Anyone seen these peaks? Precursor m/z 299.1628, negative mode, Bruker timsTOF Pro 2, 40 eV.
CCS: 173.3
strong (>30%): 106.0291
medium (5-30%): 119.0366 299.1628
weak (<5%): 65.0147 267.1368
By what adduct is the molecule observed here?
[M-H]-
What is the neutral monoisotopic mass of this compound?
300.1699
Which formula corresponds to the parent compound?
C15H20N6O
Structural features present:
nitrile; pyrazole
Please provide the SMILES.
C1CCOC(c2cnn(CC)c2)C1CNc1[nH]ncc1C#N
